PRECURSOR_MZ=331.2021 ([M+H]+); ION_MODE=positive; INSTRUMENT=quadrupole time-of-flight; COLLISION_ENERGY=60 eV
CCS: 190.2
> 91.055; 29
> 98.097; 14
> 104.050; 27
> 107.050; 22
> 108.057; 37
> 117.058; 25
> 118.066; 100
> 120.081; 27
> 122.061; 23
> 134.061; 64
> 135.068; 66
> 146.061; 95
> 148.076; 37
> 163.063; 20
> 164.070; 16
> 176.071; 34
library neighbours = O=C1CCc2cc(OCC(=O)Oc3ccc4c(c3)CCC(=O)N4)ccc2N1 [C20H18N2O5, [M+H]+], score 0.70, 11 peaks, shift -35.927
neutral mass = 330.1943
candidate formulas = C11H28ClFN6O2 (+0.6 ppm), C19H26N2O3 (+1.5 ppm), C14H27ClN6O (+4.0 ppm), C12H23FN8O2 (+6.1 ppm); 25 CHNOPSFCl formulas within 10 ppm
formula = C19H26N2O3
precursor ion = C19H27N2O3+
fragments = 146.061 C9H8NO+, 135.068 C8H9NO+, 134.061 C8H8NO+, 118.066 C8H8N+, 108.057 C7H8O+
diagnostic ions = 91.055 = benzyl/tropylium
smiles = c12cc(OCC(=O)N(CC)C3CCCCC3)ccc1CCC(=O)N2
